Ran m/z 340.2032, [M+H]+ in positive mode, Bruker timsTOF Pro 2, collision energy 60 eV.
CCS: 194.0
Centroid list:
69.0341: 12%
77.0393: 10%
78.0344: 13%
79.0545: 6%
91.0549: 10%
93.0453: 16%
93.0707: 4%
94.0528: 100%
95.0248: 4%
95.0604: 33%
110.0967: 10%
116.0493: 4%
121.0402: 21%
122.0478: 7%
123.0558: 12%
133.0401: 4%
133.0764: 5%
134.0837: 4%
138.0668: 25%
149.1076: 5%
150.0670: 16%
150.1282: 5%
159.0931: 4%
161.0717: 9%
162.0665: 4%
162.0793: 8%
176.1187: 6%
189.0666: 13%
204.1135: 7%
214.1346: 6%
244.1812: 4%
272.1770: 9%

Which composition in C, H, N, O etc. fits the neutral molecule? C20H25N3O2. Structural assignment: O=C(Nc1cc(C(=O)N2CC(C3CC3)CC2C2CC2)ccn1)C1CC1.
